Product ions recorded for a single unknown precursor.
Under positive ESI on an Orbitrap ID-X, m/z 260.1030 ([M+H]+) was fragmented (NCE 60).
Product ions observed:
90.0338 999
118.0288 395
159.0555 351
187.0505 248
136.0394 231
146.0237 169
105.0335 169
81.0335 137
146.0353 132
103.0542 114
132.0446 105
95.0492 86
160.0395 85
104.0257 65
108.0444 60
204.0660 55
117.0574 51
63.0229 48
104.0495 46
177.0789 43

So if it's [M+H]+, the molecule itself is 260.1030 - 1.0073 = 259.0957 Da.
5 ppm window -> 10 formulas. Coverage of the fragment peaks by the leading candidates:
C13H13N3O3 +0.1 ppm, 100%
C8H14ClN7O +3.4 ppm, 58%
C7H14N7O2P +4.1 ppm, 90%
Record: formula C13H13N3O3; mass accuracy +0.1 ppm; RDBE 9; chosen by fragment support.
Observed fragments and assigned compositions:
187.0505 C10H7N2O2+, loss of C3H7NO
159.0555 C9H7N2O+, loss of C4H7NO2
118.0288 C7H4NO+, loss of C6H10N2O2
105.0335 C7H5O+, loss of C6H9N3O2; benzoyl
90.0338 C6H4N+, loss of C7H10N2O3
Give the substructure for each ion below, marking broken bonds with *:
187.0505 *C(=O)c1cccc(-c2nnc(C)o2)c1
159.0555 *c1cccc(-c2nnc(C)o2)c1
105.0335 *C(=O)c1cccc(*)c1
The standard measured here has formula C13H13N3O3 and structure C1C(O)CN1C(=O)c1cccc(-c2nnc(C)o2)c1.
